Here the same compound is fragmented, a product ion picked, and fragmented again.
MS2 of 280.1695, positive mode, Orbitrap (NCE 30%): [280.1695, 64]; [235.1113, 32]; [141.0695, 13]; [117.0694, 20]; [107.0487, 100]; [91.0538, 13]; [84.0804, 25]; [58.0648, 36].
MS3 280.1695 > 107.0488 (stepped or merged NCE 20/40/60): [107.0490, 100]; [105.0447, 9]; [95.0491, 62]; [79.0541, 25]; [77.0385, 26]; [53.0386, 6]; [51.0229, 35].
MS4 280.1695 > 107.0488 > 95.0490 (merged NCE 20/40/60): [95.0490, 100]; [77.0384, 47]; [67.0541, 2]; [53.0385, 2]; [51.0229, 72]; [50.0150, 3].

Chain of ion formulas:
C19H22NO+ -(C12H15N)-> C7H7O+ -(C)-> C6H7O+
Q: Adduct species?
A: [M+H]+
Q: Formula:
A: C19H21NO
Q: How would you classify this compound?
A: Benzoxepines / Dibenzoxepines
Q: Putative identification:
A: doxepin
Q: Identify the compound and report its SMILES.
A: c1cccc2c1COc1ccccc1C2=CCCN(C)C
